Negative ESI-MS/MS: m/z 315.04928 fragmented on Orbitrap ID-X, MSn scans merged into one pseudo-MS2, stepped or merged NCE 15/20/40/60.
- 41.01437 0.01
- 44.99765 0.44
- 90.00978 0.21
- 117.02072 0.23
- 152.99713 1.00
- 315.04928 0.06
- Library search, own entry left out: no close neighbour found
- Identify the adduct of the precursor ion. [M+HCOO]-
- Formulas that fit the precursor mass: C16H11FOS (-1.4 ppm), C9H11N4O4P (-2.6 ppm), C10H11ClN4O3 (-3.3 ppm), C11H11F5S (+3.4 ppm), C7H11FN2O8 (+4.2 ppm); 20 CHNOPSFCl formulas within 5 ppm
- Top-ranked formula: C10H11ClN4O3
- Structure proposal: OCC1OC(n2cnc3c(Cl)ncnc32)CC1O
